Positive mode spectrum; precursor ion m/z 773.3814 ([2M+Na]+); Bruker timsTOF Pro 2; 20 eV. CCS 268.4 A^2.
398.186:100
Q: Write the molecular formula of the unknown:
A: C20H26FN3O3
Q: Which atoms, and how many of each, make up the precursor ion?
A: C40H52F2N6NaO6+
